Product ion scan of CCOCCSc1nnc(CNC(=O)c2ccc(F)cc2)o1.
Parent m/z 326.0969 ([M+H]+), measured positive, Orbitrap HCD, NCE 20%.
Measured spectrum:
45.0335   6 = C2H5O+ | 61.0106   4 = C2H5S+ | 73.0647   7 = C4H9O+ | 104.0164   3 | 123.0240   100 = C7H4FO+ | 187.0537   3 = C7H11N2O2S+ | 220.0517   16 = C10H7FN3O2+ | 326.0969   22 = C14H17FN3O3S+
